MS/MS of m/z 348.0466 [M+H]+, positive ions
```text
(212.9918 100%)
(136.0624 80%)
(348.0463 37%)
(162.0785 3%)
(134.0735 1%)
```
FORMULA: C14H14BrN5O
PRECURSOR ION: C14H15BrN5O+
DIAGNOSTIC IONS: 136.0624 = protonated adenine
SMILES: c1cc(C(C)Nc2ncnc3nc[nH]c23)c(OC)cc1Br
INSTRUMENT: Bruker timsTOF Pro 2
COLLISION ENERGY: 20 eV
CCS: 172.3
